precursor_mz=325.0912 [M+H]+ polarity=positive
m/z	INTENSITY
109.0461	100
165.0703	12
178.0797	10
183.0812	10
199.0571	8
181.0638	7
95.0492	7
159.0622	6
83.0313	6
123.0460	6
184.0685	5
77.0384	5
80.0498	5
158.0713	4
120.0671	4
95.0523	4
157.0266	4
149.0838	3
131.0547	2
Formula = C16H17FO4S
Groups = sulfone, methoxy, benzene ring, aryl fluoride
Smiles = Fc1ccccc1CS(=O)(=O)c1cc(OC)c(OC)cc1C
Instrument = Bruker timsTOF Pro 2
Collision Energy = 60 eV
Ccs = 181.9
